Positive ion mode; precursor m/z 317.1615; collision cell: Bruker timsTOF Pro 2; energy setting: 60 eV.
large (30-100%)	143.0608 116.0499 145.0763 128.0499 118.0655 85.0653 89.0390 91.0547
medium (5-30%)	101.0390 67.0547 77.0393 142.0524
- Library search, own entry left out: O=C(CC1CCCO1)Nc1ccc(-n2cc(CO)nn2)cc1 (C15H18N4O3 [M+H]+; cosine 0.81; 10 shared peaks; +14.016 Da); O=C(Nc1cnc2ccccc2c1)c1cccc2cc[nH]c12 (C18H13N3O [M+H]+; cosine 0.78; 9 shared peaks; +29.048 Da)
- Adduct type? [M+H]+
- Formula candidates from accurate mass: C16H20N4O3 (+2.2 ppm), C16H28O2S2 (+3.6 ppm), C14H19F3N4O (+9.9 ppm); 36 CHNOPSFCl formulas within 10 ppm
- Formula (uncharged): C16H20N4O3
- Structurally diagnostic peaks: 77.0393 = phenyl
- Structure, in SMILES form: O=C(CC1CCCCO1)Nc1ccc(-n2cc(CO)nn2)cc1
